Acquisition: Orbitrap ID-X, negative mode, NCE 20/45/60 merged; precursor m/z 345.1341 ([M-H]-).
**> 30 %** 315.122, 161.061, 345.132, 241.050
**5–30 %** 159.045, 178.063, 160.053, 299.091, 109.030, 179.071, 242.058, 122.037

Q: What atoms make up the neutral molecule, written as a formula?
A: C19H22O6
Q: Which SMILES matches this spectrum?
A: c1cc(C2OCC(Cc3ccc(O)c(OC)c3)C2CO)cc(O)c1O
Q: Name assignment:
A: Taxiresinol
Q: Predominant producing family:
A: Taxaceae
